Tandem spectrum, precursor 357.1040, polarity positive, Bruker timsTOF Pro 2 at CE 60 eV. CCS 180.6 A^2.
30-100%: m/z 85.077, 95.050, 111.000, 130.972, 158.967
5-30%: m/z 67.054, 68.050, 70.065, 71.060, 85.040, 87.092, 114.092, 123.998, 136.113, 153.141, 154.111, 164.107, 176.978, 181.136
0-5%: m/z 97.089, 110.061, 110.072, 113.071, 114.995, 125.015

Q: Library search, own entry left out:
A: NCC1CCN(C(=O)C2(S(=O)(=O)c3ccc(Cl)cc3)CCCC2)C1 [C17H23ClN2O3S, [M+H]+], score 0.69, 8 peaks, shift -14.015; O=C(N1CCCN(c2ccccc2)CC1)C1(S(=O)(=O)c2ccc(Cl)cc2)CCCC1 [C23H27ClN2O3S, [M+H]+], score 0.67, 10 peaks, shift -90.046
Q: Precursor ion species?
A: [M+H]+
Q: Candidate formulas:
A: C10H20ClF3N2O6 (+1.5 ppm), C16H21ClN2O3S (+1.6 ppm), C12H21ClN2O8 (-5.4 ppm), C14H20F3O5P (-9.3 ppm); 116 CHNOPSFCl formulas within 10 ppm
Q: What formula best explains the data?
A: C16H21ClN2O3S
Q: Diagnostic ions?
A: 70.065 = pyrrolinium (proline/pyrrolidine immonium)
Q: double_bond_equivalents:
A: 7
Q: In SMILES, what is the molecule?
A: NC1CCN(C(=O)C2(S(=O)(=O)c3ccc(Cl)cc3)CCCC2)C1
